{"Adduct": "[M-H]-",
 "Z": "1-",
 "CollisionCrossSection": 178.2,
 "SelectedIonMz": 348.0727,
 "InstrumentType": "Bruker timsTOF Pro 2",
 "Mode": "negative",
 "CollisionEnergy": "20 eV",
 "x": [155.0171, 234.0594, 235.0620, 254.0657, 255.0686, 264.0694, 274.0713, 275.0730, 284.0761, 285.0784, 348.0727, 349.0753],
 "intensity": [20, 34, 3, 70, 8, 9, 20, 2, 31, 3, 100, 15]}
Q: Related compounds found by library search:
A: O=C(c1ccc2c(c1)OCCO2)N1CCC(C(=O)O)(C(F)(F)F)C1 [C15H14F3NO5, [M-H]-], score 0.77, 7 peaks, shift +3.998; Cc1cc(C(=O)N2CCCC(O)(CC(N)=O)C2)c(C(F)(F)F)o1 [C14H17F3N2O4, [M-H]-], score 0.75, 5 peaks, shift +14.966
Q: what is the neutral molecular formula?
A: C14H17F2NO5S
Q: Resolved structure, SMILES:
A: Cc1c(C(=O)O)cccc1S(=O)(=O)N1CCC(F)(F)C(CO)C1
